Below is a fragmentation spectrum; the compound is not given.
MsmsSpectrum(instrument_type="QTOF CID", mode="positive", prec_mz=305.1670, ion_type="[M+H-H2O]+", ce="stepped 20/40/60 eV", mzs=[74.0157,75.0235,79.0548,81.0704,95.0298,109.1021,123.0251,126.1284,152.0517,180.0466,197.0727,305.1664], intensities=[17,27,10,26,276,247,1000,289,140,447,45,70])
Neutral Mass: 322.1693
Precursor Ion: C17H22FN2O2+
Fragments: 180.0466 C9H7FNO2+; 126.1284 C8H16N+; 123.0251 C7H4FO+
Formula: C17H23FN2O3
Rdbe: 7
Groups: amide, alcohol, benzene ring, aryl fluoride
Smiles: O=C(CNC(=O)c1ccc(F)cc1)NCC1(O)CCCCCC1
